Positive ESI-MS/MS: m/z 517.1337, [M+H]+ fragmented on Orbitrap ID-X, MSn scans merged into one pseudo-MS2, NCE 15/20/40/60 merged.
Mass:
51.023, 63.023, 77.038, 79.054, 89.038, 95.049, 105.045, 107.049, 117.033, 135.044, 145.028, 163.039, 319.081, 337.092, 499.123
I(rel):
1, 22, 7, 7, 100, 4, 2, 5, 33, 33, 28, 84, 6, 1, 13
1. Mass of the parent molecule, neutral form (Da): 516.1268
2. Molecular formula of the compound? C25H24O12
3. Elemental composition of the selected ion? C25H25O12+
4. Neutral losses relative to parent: H2O (water) to 499.123
5. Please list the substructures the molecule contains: carboxylic acid, ester, phenol, alcohol, benzene ring
6. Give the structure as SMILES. O=C(C=Cc1ccc(O)c(O)c1)OC1CC(O)(C(=O)O)CC(OC(=O)C=Cc2ccc(O)c(O)c2)C1O
7. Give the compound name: Dicaffeoylquinic acid
8. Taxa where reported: Ipomoea batatas, Solidago canadensis, Pyrus communis, among others
